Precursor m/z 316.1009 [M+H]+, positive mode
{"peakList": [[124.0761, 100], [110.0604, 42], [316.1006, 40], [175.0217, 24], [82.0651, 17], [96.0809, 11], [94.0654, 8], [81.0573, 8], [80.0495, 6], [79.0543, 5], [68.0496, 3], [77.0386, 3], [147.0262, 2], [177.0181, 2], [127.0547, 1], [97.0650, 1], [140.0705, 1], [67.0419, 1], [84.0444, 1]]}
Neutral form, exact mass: 315.0929
Write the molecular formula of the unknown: C17H17NO3S
For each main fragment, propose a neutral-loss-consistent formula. 175.0217 C10H7OS+; 124.0761 C7H10NO+; 110.0604 C6H8NO+; 96.0809 C6H10N+; 82.0651 C5H8N+
Which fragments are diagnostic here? 77.0386 = phenyl
Suggested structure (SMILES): CC(C)c1cnc(CS(=O)(=O)c2ccc3ccccc3c2)o1
MS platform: Bruker timsTOF Pro 2
Energy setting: 20/40/60 eV combined
Collision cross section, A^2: 175.9
